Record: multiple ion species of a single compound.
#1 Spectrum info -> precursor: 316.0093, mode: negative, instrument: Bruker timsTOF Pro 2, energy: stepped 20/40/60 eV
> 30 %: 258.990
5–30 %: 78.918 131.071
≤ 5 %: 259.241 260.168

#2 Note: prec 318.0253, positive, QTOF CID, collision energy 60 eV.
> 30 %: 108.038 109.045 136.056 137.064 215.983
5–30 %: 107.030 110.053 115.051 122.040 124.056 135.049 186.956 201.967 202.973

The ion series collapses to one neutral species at 317.0166 from 316.0093 as [M-H]-; 317.0180 from 318.0253 as [M+H]+.
FORMULA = C11H13BrFN3O2
FRAGMENTS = from the [M-H]- precursor, 258.990 C9H9BrFN2O-; 131.071 C4H9N3O2-; 78.918 Br-
SMILES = CNC(=O)NC(=O)CNc1cc(Br)c(F)cc1C
